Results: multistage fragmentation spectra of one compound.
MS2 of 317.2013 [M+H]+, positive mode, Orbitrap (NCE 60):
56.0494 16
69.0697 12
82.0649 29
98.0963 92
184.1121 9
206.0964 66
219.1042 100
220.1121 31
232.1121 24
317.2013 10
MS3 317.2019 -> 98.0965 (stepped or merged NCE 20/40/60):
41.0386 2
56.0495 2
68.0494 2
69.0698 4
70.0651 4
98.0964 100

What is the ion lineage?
C22H25N2+ -(C16H13N)-> C6H12N+
{"formula": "C22H24N2", "class": "Quinolines and derivatives / Phenylquinolines", "smiles": "C1CC(CCc2cc(-c3ccccc3)nc3ccccc23)CCN1", "name": "Pipequaline"}
